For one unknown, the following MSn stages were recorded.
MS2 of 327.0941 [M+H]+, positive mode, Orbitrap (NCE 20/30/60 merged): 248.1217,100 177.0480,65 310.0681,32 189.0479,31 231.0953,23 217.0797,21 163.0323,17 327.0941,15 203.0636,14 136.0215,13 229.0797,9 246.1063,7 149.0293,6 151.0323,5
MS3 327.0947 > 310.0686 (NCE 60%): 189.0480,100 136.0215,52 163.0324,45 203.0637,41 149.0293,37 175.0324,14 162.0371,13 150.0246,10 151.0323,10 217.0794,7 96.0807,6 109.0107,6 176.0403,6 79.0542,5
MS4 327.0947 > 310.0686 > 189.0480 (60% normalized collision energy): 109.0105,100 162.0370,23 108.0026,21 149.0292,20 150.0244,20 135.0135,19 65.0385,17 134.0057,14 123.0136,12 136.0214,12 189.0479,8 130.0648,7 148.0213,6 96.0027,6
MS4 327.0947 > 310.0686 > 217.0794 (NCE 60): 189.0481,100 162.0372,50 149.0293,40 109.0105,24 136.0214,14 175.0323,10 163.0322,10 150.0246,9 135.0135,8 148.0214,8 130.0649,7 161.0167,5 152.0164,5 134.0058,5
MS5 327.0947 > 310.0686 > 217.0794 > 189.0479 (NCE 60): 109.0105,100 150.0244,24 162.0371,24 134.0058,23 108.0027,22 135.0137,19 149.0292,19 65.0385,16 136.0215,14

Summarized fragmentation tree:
C13H19N4O2S2+ -(H3N)-> C13H16N3O2S2+ -(C3H7NO2S)-> C10H9N2S+
C13H19N4O2S2+ -(H3N)-> C13H16N3O2S2+ -(CH3NO2S)-> C12H13N2S+ -(C2H4)-> C10H9N2S+
Question: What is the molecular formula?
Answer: C13H18N4O2S2
Question: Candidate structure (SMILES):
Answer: NS(=O)(=O)NCC1CCCN(c2nc3ccccc3s2)C1
